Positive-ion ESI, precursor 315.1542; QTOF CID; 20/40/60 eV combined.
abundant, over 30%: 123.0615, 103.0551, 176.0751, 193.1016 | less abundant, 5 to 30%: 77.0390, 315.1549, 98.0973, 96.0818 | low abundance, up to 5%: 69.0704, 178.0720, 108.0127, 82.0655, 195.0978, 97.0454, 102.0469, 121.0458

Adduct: [M+H]+
Formula: C15H23FN2O2S
Fragments: 176.0751 C7H14NO2S+; 123.0615 C8H8F+; 77.0390 C6H5+
Smiles: CC(NC1CCN(S(C)(=O)=O)CC1C)c1cccc(F)c1
